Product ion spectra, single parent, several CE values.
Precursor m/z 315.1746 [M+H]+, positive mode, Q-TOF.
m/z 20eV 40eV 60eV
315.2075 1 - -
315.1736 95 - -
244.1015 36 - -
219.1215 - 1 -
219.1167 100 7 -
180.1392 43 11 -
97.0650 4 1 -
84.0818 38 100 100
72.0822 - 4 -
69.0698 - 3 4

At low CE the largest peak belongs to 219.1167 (C9H19N2O2S+); by high CE, 84.0818 (C5H10N+) is largest.
1. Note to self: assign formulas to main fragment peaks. 244.1015 C11H18NO3S+, 219.1167 C9H19N2O2S+, 180.1392 C11H18NO+, 84.0818 C5H10N+
2. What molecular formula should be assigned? C15H26N2O3S
3. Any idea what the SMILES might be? C1CCC(C(=O)N2CCCC(S(=O)(=O)N3CCCC3)C2)C1
